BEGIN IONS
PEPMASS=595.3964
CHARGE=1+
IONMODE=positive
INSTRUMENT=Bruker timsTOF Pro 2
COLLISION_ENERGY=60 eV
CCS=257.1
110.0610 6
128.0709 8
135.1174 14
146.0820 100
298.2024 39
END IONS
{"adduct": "[2M+H]+", "formula": "C16H27NO4", "fragments": "298.2024 C16H28NO4+; 146.0820 C6H12NO3+; 135.1174 C10H15+; 128.0709 C6H10NO2+; 110.0610 C6H8NO+", "smiles": "O=C(CCCC1CCCCC1)N1CCC(O)(C(=O)O)CC1"}
